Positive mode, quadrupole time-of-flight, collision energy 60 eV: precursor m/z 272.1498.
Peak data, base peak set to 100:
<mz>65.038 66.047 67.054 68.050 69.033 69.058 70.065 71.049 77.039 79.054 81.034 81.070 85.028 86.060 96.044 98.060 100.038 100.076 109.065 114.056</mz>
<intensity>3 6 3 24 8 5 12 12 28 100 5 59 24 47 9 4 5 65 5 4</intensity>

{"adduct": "[M+H]+", "neutral_mass": "271.1420", "candidate_formulas": "C13H21NO5 (+2.0 ppm), C7H22N5O4P (+5.8 ppm), C13H22ClN3O (-9.6 ppm); 13 CHNOPSFCl formulas within 10 ppm", "formula": "C13H21NO5", "fragments": "100.076 C5H10NO+; 86.060 C4H8NO+; 85.028 C4H5O2+; 81.070 C6H9+; 79.054 C6H7+; 77.039 C6H5+; 70.065 C4H8N+; 68.050 C4H6N+", "diagnostic_ions": "70.065 = pyrrolinium (proline/pyrrolidine immonium)", "smiles": "COC1(C(=O)O)CCN(C(=O)CCC2CCCO2)C1", "name": "3-methoxy-1-[3-(oxolan-2-yl)propanoyl]pyrrolidine-3-carboxylic acid"}
